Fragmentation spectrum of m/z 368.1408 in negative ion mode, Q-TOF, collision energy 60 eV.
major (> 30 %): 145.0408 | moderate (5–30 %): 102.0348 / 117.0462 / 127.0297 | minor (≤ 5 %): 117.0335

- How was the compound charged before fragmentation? [M-H]-
- Formula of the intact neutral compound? C23H19N3O2
- Which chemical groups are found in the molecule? amide, benzene ring
- Compound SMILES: CC(NC(=O)c1n[nH]c(=O)c2ccccc12)(c1ccccc1)c1ccccc1
